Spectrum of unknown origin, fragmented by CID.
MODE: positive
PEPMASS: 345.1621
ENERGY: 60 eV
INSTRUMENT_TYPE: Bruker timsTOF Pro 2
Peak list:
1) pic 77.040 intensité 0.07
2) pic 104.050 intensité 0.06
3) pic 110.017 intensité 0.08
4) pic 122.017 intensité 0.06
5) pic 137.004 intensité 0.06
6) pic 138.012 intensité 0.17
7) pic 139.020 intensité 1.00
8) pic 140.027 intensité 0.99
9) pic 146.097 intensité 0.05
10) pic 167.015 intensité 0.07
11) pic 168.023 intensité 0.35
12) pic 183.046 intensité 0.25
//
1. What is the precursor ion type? [M+H]+
2. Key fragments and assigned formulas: 183.046 C9H8FO3+, 140.027 C7H5FO2+, 139.020 C7H4FO2+, 138.012 C7H3FO2+, 110.017 C6H3FO+
3. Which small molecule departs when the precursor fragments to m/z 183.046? C10H14N2
4. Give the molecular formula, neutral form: C19H21FN2O3
5. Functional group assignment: amide, methoxy, aniline nitrogen, benzene ring, pyrrolidine, aryl fluoride
6. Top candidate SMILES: COc1ccc(F)c(C(=O)NC2CCN(c3ccccc3)C2)c1OC
